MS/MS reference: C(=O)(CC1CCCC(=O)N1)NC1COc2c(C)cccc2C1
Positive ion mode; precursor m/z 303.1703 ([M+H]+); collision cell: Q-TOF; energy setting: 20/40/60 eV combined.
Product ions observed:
  Peak m/z          I
=====================
   91.0544        129
   98.0602        816
  119.0858        268
  140.0707         89
  147.0810        621
  164.1077        326
  206.1183        351
  303.1708        999
